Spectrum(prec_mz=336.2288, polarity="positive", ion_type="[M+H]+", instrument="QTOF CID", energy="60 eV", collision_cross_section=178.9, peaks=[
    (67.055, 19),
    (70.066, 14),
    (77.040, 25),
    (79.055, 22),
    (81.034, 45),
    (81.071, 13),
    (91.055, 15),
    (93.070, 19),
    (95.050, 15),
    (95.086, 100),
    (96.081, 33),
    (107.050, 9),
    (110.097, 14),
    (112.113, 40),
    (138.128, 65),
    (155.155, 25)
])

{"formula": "C18H29N3O3", "smiles": "COCCC(NC(=O)N1CCCC12CCN(C)CC2)c1ccco1"}
